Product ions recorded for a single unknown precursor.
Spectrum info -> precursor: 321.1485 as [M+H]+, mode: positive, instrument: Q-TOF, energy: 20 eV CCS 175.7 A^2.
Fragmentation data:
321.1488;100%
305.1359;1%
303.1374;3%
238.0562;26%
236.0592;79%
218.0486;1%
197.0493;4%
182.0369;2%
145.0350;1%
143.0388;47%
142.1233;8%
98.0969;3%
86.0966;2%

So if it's [M+H]+, the molecule itself is 321.1485 - 1.0073 = 320.1412 Da.
Formula: C16H21ClN4O, +2.6 ppm, RDBE 8 (one of 44 candidates at 10 ppm).
So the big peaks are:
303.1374 C16H20ClN4+, loss of water (H2O)
236.0592 C11H11ClN3O+, loss of piperidine (C5H11N)
142.1233 C8H16NO+, loss of C8H6ClN3
Fragment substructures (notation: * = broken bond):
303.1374 *CC(CN1CCCCC1)Nc1cnc2cc(Cl)ccc2n1
236.0592 *CC(CO)Nc1cnc2cc(Cl)ccc2n1
142.1233 *C(CO)CN1CCCCC1
Identified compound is 2-[(6-chloroquinoxalin-2-yl)amino]-3-(piperidin-1-yl)propan-1-ol; C16H21ClN4O; OCC(CN1CCCCC1)Nc1cnc2cc(Cl)ccc2n1
